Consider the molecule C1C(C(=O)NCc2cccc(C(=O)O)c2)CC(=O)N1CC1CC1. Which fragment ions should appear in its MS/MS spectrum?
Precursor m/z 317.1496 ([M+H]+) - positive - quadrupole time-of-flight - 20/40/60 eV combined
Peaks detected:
peak_mz|Abund
299.1394|999
245.0932|781
135.0446|472
317.1501|362
119.0499|129
263.1033|113
171.0819|102
257.0919|88
84.0813|83
216.0663|74
117.0705|64
107.0499|61
